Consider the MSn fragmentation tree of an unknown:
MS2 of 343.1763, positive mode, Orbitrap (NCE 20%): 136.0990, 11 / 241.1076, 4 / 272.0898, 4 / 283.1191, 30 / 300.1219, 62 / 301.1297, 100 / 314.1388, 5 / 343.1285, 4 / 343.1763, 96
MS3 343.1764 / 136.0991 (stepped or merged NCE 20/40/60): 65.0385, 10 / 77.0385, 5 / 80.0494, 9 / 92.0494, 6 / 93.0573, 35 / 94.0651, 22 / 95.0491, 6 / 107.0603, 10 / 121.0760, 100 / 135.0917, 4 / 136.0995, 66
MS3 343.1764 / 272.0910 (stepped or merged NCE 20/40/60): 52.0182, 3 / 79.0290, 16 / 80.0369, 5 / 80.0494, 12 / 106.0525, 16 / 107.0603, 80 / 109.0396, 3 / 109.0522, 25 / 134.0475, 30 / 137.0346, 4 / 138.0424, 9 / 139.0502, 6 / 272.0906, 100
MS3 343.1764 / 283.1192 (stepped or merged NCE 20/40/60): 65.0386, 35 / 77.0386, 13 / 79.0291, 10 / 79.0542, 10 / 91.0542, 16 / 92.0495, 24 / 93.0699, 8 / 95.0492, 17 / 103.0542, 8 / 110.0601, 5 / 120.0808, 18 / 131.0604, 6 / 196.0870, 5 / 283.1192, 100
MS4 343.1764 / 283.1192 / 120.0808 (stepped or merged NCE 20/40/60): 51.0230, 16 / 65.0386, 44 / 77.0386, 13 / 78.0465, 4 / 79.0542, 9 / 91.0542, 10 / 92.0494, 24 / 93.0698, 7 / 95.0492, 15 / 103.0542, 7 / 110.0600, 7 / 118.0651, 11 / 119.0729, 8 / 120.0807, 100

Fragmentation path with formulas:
C18H23N4O3+, minus C10H11N2O3 gives C8H12N2+
C18H23N4O3+, minus C5H11 gives C13H12N4O3+
C18H23N4O3+, minus C3H8O gives C15H15N4O2+, minus C7H5N3O2 gives C8H10N+
1. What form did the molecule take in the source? [M+H]+
2. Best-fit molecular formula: C18H22N4O3
3. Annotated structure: CCN(c1ccc(NC(=O)c2cnc(C(=O)OC)cn2)cc1)C(C)C
